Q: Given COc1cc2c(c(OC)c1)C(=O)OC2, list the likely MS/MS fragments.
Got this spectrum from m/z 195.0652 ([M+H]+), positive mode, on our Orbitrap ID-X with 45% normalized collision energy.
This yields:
109.064, 100 C7H9O+
79.054, 32 C6H7+
195.065, 21 C10H11O4+
137.059, 20 C8H9O2+
81.069, 14
151.039, 14 C8H7O3+
95.049, 13 C6H7O+
165.054, 13 C9H9O3+
94.041, 13 C6H6O+
91.054, 10 C7H7+
135.044, 10 C8H7O2+
139.075, 9 C8H11O2+
124.052, 6 C7H8O2+
119.049, 5 C8H7O+
121.064, 5 C8H9O+
108.057, 4 C7H8O+
107.049, 4 C7H7O+
77.038, 3 C6H5+
53.038, 3
